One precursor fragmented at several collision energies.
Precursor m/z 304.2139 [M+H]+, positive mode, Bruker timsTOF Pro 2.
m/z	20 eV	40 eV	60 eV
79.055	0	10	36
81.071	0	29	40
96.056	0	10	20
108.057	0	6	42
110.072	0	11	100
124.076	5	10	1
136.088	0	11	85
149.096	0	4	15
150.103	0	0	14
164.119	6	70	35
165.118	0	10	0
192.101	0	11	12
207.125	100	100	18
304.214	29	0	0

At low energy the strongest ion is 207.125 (C10H15N4O+), but at high energy 110.072 (C5H8N3+) outgrows it.
For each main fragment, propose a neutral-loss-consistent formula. 207.125 C10H15N4O+, 192.101 C9H12N4O+, 164.119 C9H14N3+, 150.103 C8H12N3+, 136.088 C7H10N3+, 110.072 C5H8N3+, 108.057 C5H6N3+, 96.056 C4H6N3+. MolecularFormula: C16H25N5O. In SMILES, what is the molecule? C1CCN(c2ccnn2C)CC1NC(=O)N1CCC=C(C)C1. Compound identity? 5-methyl-N-[1-(1-methyl-1H-pyrazol-5-yl)piperidin-3-yl]-1,2,3,6-tetrahydropyridine-1-carboxamide.
